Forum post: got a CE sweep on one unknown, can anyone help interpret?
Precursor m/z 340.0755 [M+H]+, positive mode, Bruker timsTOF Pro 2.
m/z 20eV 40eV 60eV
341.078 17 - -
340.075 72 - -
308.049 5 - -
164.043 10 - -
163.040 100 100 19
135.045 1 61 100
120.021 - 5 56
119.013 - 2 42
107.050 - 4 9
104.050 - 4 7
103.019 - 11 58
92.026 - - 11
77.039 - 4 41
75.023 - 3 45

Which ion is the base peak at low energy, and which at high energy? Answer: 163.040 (C9H7O3+) and 135.045 (C8H7O2+), respectively.
MS2 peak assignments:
163.040 C9H7O3+, 135.045 C8H7O2+, 119.013 C7H3O2+, 103.019 C7H3O+, 77.039 C6H5+, 75.023 C6H3+
Molecular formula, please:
C17H13N3O3S
Resolved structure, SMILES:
COC(=O)c1cccc(C(=O)Nc2nnc(-c3ccccc3)s2)c1
